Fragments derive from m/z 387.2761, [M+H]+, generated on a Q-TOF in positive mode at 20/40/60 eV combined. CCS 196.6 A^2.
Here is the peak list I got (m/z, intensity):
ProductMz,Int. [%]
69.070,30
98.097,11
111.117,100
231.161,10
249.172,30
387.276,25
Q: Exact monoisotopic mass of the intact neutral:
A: 386.2682
Q: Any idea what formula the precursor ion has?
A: C22H35N4O2+
Q: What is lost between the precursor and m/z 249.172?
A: C9H14O
Q: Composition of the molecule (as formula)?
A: C22H34N4O2
Q: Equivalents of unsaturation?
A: 8
Q: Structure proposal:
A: CC(=O)N(Cc1cncnc1)C1CCCN(C(=O)C(C)(C)C2CCCC2)CC1
Q: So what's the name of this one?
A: N-[1-(2-cyclopentyl-2-methylpropanoyl)azepan-4-yl]-N-[(pyrimidin-5-yl)methyl]acetamide
